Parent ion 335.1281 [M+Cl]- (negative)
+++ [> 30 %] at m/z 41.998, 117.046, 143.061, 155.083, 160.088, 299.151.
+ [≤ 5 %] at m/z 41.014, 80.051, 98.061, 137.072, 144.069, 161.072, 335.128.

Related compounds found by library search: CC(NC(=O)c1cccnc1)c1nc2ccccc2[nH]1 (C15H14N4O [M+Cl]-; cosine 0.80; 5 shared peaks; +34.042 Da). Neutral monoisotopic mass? 300.1586. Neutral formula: C16H20N4O2. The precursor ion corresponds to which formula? C16H20ClN4O2-. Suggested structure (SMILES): CC(NC(=O)C1CCN(C)C(=O)C1)c1nc2ccccc2[nH]1. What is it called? N-[(1S)-1-(1H-1,3-benzodiazol-2-yl)ethyl]-1-methyl-2-oxopiperidine-4-carboxamide. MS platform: Orbitrap ID-X, MSn scans merged into one pseudo-MS2. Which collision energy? stepped or merged NCE 15/20/40/60.
